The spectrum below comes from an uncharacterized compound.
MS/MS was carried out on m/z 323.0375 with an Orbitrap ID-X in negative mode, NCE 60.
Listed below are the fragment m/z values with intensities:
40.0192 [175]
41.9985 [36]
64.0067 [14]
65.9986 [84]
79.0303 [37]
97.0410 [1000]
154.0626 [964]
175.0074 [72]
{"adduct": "[M-H]-", "formula": "C13H13ClN4O2S", "name": "N-(4-chlorophenyl)-N'-(1,3-dimethyl-2,6-dioxo-1,2,3,6-tetrahydro-4-pyrimidinyl)thiourea", "smiles": "Cn1c(NC(=S)Nc2ccc(Cl)cc2)cc(=O)n(C)c1=O"}
